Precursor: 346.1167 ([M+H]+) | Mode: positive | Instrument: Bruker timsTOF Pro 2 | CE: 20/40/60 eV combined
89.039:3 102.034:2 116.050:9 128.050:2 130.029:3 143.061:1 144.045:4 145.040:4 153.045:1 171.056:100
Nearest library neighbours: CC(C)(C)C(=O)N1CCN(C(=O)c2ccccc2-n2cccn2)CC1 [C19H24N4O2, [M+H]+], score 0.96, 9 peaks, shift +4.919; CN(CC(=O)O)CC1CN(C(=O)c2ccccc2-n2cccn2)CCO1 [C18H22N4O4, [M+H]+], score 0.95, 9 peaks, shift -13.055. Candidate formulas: C18H14F3N3O (+1.5 ppm), C7H16F5N5O5 (+6.6 ppm), C11H24ClN3O5S (-9.0 ppm); 76 CHNOPSFCl formulas within 10 ppm. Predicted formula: C18H14F3N3O. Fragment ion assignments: 171.056 C10H7N2O+; 116.050 C8H6N+; 89.039 C7H5+. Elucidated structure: O=C(NCc1cccc(C(F)(F)F)c1)c1ccccc1-n1cccn1.
